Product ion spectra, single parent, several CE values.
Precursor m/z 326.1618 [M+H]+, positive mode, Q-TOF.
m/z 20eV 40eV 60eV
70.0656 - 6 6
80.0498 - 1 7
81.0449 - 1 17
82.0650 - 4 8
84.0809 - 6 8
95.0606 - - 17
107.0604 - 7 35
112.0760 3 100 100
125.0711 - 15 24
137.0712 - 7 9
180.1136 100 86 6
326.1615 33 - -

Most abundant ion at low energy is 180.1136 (C9H14N3O+); at high energy it is 112.0760 (C6H10NO+).
Q: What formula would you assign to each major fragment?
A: 180.1136 C9H14N3O+; 125.0711 C6H9N2O+; 112.0760 C6H10NO+; 107.0604 C6H7N2+; 95.0606 C5H7N2+; 81.0449 C4H5N2+
Q: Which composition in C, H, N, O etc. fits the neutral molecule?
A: C17H19N5O2
Q: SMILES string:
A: C1(Cn2cccn2)CN(Cc2nnc(-c3ccccc3)o2)CCO1
Q: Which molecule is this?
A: 4-[(5-phenyl-1,3,4-oxadiazol-2-yl)methyl]-2-[(1H-pyrazol-1-yl)methyl]morpholine
